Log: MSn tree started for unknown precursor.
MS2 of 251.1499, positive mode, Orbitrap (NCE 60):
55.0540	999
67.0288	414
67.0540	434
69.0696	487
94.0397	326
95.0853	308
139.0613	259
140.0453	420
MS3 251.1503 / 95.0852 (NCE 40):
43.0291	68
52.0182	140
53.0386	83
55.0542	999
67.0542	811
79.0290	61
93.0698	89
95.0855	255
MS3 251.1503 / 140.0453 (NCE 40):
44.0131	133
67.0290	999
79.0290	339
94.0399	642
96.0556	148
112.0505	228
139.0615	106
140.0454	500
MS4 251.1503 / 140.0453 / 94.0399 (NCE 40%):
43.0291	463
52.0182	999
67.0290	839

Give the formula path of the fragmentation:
C12H19N4O2+, minus C5H8N4O2 gives C7H11+
{"adduct": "[M+H]+", "formula": "C12H18N4O2", "smiles": "CC(Nc1ccc(C(N)=O)nn1)C1CCOCC1"}
